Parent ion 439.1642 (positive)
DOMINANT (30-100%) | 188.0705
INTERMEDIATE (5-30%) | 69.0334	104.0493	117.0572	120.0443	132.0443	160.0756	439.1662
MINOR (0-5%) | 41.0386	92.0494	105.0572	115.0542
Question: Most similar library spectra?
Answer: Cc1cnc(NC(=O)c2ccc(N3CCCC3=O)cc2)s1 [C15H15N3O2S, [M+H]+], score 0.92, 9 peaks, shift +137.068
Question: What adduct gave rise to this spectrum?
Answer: [M+H]+
Question: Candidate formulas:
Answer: C22H23ClN6O2 (-0.4 ppm), C12H29ClF2N8OS2 (+1.6 ppm), C27H25ClF2O (+1.7 ppm), C18H29F2N2O4PS (+3.5 ppm); 118 CHNOPSFCl formulas within 5 ppm
Question: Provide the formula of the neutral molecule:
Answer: C22H23ClN6O2
Question: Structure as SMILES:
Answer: N1(c2ccc(C(=O)NC3CCN(c4nnc5ccc(Cl)cn45)CC3)cc2)CCCC1=O
Question: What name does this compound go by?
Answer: N-(1-{6-CHLORO-[1,2,4]TRIAZOLO[4,3-A]PYRIDIN-3-YL}PIPERIDIN-4-YL)-4-(2-OXOPYRROLIDIN-1-YL)BENZAMIDE
Question: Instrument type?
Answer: Orbitrap ID-X, MSn scans merged into one pseudo-MS2
Question: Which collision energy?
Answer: NCE 20/30/40/60 merged
